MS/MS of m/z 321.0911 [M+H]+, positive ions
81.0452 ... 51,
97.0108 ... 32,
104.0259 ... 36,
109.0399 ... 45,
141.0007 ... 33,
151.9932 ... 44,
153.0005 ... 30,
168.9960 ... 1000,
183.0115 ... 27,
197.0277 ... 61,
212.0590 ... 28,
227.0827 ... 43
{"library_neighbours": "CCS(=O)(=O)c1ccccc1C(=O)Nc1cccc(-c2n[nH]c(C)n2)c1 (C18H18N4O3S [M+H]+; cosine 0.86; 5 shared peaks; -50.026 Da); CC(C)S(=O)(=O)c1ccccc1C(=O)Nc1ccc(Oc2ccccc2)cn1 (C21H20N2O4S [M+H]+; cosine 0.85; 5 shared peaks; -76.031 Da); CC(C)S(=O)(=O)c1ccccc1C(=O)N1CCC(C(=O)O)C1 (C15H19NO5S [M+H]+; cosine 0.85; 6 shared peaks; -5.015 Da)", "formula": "C15H16N2O4S", "fragments": "227.0827 C13H11N2O2+; 197.0277 C9H9O3S+; 168.9960 C7H5O3S+; 151.9932 C7H4O2S+; 141.0007 C6H5O2S+; 109.0399 C5H5N2O+; 104.0259 C7H4O+; 81.0452 C4H5N2+", "name": "2-(ethanesulfonyl)-N-(2-methoxypyridin-3-yl)benzamide", "smiles": "c1(OC)ncccc1NC(=O)c1ccccc1S(=O)(=O)CC", "instrument": "Bruker timsTOF Pro 2", "collision_energy": "40 eV", "ccs": "170.7"}
